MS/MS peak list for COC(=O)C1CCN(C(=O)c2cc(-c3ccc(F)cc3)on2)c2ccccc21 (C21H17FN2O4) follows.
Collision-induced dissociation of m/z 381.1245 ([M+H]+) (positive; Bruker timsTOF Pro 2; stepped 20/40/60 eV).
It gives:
#1 Mz 95.030 Int 9
#2 Mz 103.055 Int 3
#3 Mz 123.025 Int 38
#4 Mz 128.050 Int 3
#5 Mz 129.058 Int 3
#6 Mz 130.066 Int 28
#7 Mz 132.081 Int 6
#8 Mz 134.041 Int 5
#9 Mz 158.061 Int 27
#10 Mz 190.031 Int 13
#11 Mz 190.087 Int 3
#12 Mz 218.083 Int 7
#13 Mz 265.078 Int 5
#14 Mz 293.109 Int 6
#15 Mz 303.094 Int 3
#16 Mz 321.105 Int 100
#17 Mz 381.125 Int 25
CCS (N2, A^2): 186.3
